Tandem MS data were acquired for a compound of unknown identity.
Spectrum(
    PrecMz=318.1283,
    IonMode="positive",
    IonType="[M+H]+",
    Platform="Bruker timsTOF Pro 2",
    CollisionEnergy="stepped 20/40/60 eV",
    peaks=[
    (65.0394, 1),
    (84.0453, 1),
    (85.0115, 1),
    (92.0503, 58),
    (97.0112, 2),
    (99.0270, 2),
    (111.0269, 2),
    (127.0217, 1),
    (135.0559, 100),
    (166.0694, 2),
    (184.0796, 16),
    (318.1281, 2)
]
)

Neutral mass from [M+H]+: 318.1283 - 1.0073 = 317.1210 Da.
Elemental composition C16H19N3O2S (+3.9 ppm, RDBE 9), picked from 50 formulas within 10 ppm.
Product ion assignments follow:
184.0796 C9H14NOS+, loss of C7H6N2O
135.0559 C7H7N2O+, loss of C9H13NOS
92.0503 C6H6N+, loss of C10H14N2O2S
Matched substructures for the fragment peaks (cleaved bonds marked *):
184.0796 *N1CC(C)OC(c2ccsc2)C1
135.0559 *C(=O)NCc1ccccn1
92.0503 *Cc1ccccn1
We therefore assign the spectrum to CC1CN(C(=O)NCc2ccccn2)CC(c2ccsc2)O1, a compound of formula C16H19N3O2S.
